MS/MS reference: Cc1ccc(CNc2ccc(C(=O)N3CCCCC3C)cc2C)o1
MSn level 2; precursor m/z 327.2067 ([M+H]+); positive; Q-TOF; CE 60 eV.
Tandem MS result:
over 30%	95.0496 [C6H7O+] 134.0606 [C8H8NO+]
5 to 30%	77.0395 [C6H5+] 79.0550 [C6H7+] 104.0500 [C7H6N+] 105.0579 [C7H7N+] 106.0656 [C7H8N+]
up to 5%	98.0971 [C6H12N+]
Collision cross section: 188.5
